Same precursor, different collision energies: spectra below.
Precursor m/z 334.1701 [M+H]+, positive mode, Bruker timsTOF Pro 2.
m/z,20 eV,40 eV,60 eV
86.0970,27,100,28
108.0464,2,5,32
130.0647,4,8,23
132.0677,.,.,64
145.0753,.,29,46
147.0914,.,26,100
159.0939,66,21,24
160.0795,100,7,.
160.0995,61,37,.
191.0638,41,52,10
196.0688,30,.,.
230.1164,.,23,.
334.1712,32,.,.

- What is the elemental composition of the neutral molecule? C16H23N5OS
- Tentative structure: O=C(CSCc1nnnn1-c1c(C)cccc1C)N(CC)CC
